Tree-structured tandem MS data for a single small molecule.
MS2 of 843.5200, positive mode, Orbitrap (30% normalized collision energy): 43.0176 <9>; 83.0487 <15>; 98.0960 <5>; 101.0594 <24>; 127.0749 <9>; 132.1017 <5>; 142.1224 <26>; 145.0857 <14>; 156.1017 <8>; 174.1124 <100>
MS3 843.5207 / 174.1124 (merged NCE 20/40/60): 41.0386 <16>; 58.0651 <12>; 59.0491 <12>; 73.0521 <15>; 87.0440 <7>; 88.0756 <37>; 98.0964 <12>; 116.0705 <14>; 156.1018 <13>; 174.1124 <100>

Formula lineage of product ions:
C43H75N2O14+, minus C35H59NO11 gives C8H16NO3+
1. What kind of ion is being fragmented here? [M+H]+
2. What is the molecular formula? C43H74N2O14
3. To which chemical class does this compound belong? Organooxygen compounds / Carbohydrates and carbohydrate conjugates
4. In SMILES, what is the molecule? C1(O)CC(=O)OC(C)CC=CC=CC(OC2CCC(N(C)C)C(C)O2)C(C)CC(CC=O)C(OC2OC(C)C(OC3CC(C)(O)C(O)C(C)O3)C(N(C)C)C2O)C1OC
5. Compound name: Spiramycin
